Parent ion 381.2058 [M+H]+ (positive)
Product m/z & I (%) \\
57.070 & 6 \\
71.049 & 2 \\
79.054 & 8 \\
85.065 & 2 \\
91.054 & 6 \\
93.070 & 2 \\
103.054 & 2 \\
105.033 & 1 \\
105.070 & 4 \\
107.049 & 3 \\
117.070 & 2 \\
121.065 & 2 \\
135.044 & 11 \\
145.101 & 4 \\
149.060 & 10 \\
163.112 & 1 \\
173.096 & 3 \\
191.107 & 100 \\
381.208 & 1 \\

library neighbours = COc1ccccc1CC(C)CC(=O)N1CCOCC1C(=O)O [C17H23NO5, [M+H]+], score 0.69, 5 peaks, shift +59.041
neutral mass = 380.1988
candidate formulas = C24H28O4 (-0.6 ppm), C16H30ClFN4O3 (-1.4 ppm), C11H27F3N6O5 (-2.6 ppm), C21H29FO5 (-3.6 ppm); 30 CHNOPSFCl formulas within 5 ppm
formula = C24H28O4
fragments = 191.107 C12H15O2+, 149.060 C9H9O2+, 135.044 C8H7O2+, 79.054 C6H7+, 57.070 C4H9+
class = Furanones
np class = Polyketides; Cyclic polyketides; Phthalide derivatives
name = Levistilide A
smiles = CCCC=C1OC(=O)C2=C1CCC1C3C=C4C(=O)OC(=CCCC)C4(CC3)C21
instrument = Orbitrap ID-X
collision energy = stepped or merged NCE 15/20/60
